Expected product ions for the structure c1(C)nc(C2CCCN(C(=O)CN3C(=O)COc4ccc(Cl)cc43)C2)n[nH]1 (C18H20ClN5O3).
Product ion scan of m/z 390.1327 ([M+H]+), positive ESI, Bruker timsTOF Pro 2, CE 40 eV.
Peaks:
Low (≤ 5 %): 165.1140 [C8H13N4+] 136.0871 [C7H10N3+]
Mid (5–30 %): 141.0106 [C7H6ClO+] 138.1029 [C7H12N3+]
High (> 30 %): 196.0162 [C9H7ClNO2+] 168.0214 [C8H7ClNO+] 167.1294 [C8H15N4+]
